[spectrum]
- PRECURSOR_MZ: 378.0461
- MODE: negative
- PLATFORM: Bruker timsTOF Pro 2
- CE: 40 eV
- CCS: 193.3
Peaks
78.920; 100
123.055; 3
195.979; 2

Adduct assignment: [M-H]-. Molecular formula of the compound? C16H18BrN3O3. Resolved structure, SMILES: Cc1noc(C2CCN(Cc3ccc(C(=O)O)cc3Br)CC2)n1.
